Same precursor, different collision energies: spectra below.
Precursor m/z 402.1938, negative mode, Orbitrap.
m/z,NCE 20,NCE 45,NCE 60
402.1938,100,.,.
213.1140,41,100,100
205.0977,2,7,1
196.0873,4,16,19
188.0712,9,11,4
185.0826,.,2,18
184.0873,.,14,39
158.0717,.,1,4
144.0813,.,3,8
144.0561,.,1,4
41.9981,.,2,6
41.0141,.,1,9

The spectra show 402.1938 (C23H24N5O2-) as the strongest signal at low energy, with 213.1140 (C12H13N4-) taking its place at high energy.
{"adduct": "[M-H]-", "formula": "C23H25N5O2", "smiles": "Cc1cc(C)cc(C(=O)NCC(=O)N2CCCC2c2nc(-c3ccccc3)n[nH]2)c1"}
